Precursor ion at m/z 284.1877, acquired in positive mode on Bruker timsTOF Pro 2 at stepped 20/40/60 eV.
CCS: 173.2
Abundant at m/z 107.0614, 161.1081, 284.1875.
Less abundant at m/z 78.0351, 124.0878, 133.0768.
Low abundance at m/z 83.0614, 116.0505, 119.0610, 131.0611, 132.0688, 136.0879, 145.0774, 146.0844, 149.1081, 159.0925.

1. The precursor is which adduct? [M+H]+
2. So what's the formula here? C16H21N5
3. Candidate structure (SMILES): Cc1cc(NC2CCN(c3ccccn3)CC2)nc(C)n1
